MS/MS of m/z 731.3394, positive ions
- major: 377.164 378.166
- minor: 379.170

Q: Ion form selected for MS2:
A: [2M+Na]+
Q: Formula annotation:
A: C21H23FN2O2
Q: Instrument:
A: Bruker timsTOF Pro 2
Q: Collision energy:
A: 60 eV
Q: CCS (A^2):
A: 273.0
